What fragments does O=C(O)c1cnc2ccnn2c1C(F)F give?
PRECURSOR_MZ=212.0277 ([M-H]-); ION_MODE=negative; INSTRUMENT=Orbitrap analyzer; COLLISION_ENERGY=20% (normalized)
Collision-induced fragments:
high, over 30%: 212.0280
mid, 5 to 30%: 164.0268
low, up to 5%: 192.0217
